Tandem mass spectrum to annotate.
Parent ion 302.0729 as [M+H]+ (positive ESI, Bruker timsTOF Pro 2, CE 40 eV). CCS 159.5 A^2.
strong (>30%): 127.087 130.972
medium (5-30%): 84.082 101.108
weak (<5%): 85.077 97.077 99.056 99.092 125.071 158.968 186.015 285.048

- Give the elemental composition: C12H16ClN3O2S
- Structure, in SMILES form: NC(=O)N1CCCN(C(=O)Cc2ccc(Cl)s2)CC1
